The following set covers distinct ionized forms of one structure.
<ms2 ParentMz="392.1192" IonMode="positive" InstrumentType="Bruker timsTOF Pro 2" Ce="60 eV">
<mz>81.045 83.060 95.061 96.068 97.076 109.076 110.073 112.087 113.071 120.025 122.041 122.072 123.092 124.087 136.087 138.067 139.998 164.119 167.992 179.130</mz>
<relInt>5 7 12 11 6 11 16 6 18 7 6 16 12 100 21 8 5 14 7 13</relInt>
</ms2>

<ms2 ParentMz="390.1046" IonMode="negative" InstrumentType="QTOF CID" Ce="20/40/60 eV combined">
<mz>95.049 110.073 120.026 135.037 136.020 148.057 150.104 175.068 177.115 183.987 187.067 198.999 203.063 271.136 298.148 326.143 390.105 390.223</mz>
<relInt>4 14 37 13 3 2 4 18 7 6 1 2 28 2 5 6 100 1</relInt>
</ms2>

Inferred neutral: 391.1119 from 392.1192 as [M+H]+, 391.1119 from 390.1046 as [M-H]-
formula	C17H18FN5O3S
fragments	from the [M+H]+ precursor, 164.119 C9H14N3+; 136.087 C7H10N3+; 124.087 C6H10N3+; 122.072 C6H8N3+; 113.071 C5H9N2O+
name	2-cyano-N-[1-(1,3-dimethyl-1H-pyrazol-5-yl)-2-oxopiperidin-3-yl]-3-fluorobenzene-1-sulfonamide
smiles	Cc1cc(N2CCCC(NS(=O)(=O)c3cccc(F)c3C#N)C2=O)n(C)n1
